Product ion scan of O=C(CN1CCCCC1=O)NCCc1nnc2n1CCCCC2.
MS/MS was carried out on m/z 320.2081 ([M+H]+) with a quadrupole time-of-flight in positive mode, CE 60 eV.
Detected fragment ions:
mass=77.0389, height=36; mass=79.0544, height=13; mass=84.0811, height=100; mass=96.0573, height=4; mass=96.0811, height=3; mass=97.0640, height=3; mass=107.0499, height=28; mass=109.0638, height=15; mass=110.0712, height=7; mass=112.0765, height=33; mass=122.0721, height=23; mass=136.0879, height=3; mass=152.1191, height=38; mass=164.1190, height=61; mass=167.0704, height=10; mass=181.1452, height=11
